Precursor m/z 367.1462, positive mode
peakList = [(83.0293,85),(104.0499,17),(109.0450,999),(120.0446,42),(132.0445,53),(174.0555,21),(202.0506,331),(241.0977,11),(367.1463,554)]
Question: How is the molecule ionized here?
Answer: [M+H]+
Question: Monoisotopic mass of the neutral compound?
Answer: 366.1380
Question: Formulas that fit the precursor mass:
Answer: C14H24F5O3P (+1.6 ppm), C21H19FN2O3 (+2.6 ppm), C16H28ClFN2S2 (+6.2 ppm), C14H24FN2O6P (+9.1 ppm); 95 CHNOPSFCl formulas within 10 ppm
Question: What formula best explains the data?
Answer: C21H19FN2O3
Question: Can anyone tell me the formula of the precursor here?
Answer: C21H20FN2O3+
Question: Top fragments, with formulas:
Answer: 202.0506 C11H8NO3+, 132.0445 C8H6NO+, 109.0450 C7H6F+
Question: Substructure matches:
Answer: amide; imide; benzene ring; aryl fluoride
Question: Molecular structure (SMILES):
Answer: C=CCN(Cc1ccccc1F)C(=O)c1ccc(N2C(=O)CCC2=O)cc1
Question: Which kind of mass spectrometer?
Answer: Bruker timsTOF Pro 2
Question: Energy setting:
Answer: stepped 20/40/60 eV
Question: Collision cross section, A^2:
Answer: 189.3
